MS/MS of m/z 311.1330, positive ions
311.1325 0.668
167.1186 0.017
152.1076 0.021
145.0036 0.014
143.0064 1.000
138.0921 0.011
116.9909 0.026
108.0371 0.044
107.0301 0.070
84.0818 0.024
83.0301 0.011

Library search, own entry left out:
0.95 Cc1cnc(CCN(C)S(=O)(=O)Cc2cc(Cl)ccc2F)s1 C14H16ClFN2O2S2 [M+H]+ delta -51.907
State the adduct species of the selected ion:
[M+H]+
Which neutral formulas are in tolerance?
C17H18N4S (+1.6 ppm), C16H20ClFN2O (+2.9 ppm), C9H22N6O2S2 (+3.7 ppm), C14H22N4S2 (-9.2 ppm), C10H23N4O3PS (+9.3 ppm); 37 CHNOPSFCl formulas within 10 ppm
Which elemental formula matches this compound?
C16H20ClFN2O
Peak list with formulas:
143.0064 C7H5ClF+; 108.0371 C7H5F+; 107.0301 C7H4F+
Do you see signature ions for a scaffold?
84.0818 = tetrahydropyridinium (piperidine type)
Structure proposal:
C1CCC(C2CNC(=O)C2)N(Cc2cc(F)ccc2Cl)C1
Which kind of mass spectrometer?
Bruker timsTOF Pro 2
CE:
20/40/60 eV combined
CCS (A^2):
169.2
